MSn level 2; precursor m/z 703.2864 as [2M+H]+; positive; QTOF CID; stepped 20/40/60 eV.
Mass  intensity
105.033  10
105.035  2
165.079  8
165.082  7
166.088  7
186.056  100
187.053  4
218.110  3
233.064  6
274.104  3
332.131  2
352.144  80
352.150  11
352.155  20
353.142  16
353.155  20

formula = C20H18FN3O2
groups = amide; aniline nitrogen; benzene ring; aryl fluoride
smiles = c1(-c2ccccc2)onc(C)c1C(=O)N1CCN(C)c2ccc(F)cc21
